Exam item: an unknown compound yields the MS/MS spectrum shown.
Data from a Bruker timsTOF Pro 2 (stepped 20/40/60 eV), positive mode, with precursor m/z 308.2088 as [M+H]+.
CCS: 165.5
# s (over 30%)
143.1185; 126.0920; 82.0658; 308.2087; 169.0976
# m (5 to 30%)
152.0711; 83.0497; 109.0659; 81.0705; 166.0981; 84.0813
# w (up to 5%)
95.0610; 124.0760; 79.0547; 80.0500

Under [M+H]+, neutral M equals 308.2088 - 1.0073 = 307.2015 Da.
We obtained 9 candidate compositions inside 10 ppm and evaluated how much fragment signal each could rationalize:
C12H26FN5O3 -1.4 ppm, 84%
C15H25N5O2 +2.3 ppm, 100%
C13H30N3O3P -3.1 ppm, 79%
C12H29N5O2S -8.7 ppm, 79%
Assigned: C15H25N5O2; ppm error +2.3; rings + double bonds 6.
Fragment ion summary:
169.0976 C8H13N2O2+, loss of C7H13N3
152.0711 C8H10NO2+, loss of C7H16N4
143.1185 C7H15N2O+, loss of C8H11N3O
126.0920 C7H12NO+, loss of C8H14N4O
82.0658 C5H8N+, loss of C10H18N4O2
Fragment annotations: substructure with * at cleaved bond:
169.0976 *C(=O)N1CCC(CC(N)=O)CC1
152.0711 *C(=O)CC1CCN(C(*)=O)CC1
143.1185 *N1CCC(CC(N)=O)CC1
82.0658 *C1CCN(*)CC1
The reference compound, Cc1[nH]ncc1CCCNC(=O)N1CCC(CC(N)=O)CC1, has the formula C15H25N5O2.
